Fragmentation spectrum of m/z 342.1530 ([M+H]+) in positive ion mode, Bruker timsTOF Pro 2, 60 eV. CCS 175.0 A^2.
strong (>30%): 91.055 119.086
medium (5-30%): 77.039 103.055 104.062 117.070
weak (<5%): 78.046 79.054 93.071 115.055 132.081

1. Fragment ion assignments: 119.086 C9H11+, 117.070 C9H9+, 104.062 C8H8+, 103.055 C8H7+, 91.055 C7H7+
2. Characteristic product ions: 91.055 = benzyl/tropylium; 77.039 = phenyl
3. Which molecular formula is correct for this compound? C20H23NO2S
4. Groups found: amide, benzene ring
5. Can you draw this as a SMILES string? Cc1ccc(C)c(CS(=O)CC(=O)N2CCc3ccccc3C2)c1
6. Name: 2-[(2,5-dimethylphenyl)methanesulfinyl]-1-(1,2,3,4-tetrahydroisoquinolin-2-yl)ethan-1-one
